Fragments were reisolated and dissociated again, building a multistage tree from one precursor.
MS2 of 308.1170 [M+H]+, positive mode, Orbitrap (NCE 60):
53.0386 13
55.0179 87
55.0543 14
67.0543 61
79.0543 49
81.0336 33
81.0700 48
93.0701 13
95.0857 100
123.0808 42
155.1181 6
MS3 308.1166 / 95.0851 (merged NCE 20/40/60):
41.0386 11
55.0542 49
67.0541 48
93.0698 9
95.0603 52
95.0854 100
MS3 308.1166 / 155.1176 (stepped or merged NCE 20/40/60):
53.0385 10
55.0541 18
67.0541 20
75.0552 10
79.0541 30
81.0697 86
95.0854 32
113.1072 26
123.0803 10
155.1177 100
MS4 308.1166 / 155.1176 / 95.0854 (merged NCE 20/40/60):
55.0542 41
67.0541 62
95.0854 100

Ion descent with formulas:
C15H19ClN3O2+, minus C8H8ClN3O2 gives C7H11+
C15H19ClN3O2+, minus C7H4ClNO gives C8H15N2O+, minus CH4N2O gives C7H11+
{"formula": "C15H18ClN3O2", "smiles": "O=C(NNC(=O)C1C2CCCCC21)Nc1ccc(Cl)cc1", "name": "2-(bicyclo[4.1.0]hept-7-ylcarbonyl)-N-(4-chlorophenyl)hydrazinecarboxamide"}
